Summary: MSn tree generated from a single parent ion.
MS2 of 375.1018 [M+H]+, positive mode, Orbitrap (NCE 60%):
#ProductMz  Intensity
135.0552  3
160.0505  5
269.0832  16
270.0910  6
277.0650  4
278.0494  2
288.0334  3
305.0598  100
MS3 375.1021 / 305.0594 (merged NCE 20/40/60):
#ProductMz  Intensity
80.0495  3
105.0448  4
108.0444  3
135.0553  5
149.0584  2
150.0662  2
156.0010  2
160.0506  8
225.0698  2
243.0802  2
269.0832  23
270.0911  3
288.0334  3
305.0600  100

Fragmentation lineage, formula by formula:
C18H17ClFN4O2+, minus CH7FO2 gives C17H10ClN4+
1. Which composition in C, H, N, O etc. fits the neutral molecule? C18H16ClFN4O2
2. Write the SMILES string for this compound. c1(N)cc2c(Nc3ccc(F)c(Cl)c3)ncnc2cc1OC1CCOC1
